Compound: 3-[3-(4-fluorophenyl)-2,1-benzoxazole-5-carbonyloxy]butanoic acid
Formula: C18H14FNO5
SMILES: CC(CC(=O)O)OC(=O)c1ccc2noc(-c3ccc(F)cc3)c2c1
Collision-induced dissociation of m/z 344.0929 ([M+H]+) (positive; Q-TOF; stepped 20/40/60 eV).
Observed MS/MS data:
HIGH, > 30 %:
258.057 [C14H9FNO3+], 240.046 [C14H7FNO2+], 214.067 [C13H9FNO+], 212.051 [C13H7FNO+], 185.064 [C12H8FN+]
MID, 5–30 %:
213.058, 184.056 [C12H7FN+], 157.045
CCS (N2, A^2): 179.3
